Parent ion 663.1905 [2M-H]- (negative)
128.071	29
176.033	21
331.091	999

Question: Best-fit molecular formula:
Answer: C14H15F3N2O4
Question: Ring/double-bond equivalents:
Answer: 7
Question: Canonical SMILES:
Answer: O=C(O)C1CCN(C(=O)Cn2cccc(C(F)(F)F)c2=O)CC1
Question: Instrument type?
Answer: Bruker timsTOF Pro 2
Question: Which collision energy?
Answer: 40 eV
Question: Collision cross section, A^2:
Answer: 237.5
